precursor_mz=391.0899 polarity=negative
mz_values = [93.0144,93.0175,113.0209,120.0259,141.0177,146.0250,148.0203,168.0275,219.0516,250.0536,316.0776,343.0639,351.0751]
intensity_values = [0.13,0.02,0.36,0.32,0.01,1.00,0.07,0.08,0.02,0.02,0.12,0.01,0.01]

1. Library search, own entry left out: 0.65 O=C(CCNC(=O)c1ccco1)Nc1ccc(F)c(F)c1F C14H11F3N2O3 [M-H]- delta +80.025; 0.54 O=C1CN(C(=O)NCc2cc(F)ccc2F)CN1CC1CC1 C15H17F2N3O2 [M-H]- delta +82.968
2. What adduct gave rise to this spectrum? [M-H]-
3. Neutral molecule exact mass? 392.0972
4. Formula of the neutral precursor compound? C22H14F2N2O3
5. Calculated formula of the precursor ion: C22H13F2N2O3-
6. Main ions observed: 146.0250 C8H4NO2-, 120.0259 C7H3FN-, 113.0209 C6H3F2-
7. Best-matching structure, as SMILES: O=C(NCc1cc(F)ccc1F)c1cccc(N2C(=O)c3ccccc3C2=O)c1
8. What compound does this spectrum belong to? N-[(2,5-difluorophenyl)methyl]-3-(1,3-dioxo-2,3-dihydro-1H-isoindol-2-yl)benzamide
9. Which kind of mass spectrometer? Bruker timsTOF Pro 2
10. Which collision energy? 40 eV
11. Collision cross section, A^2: 199.1
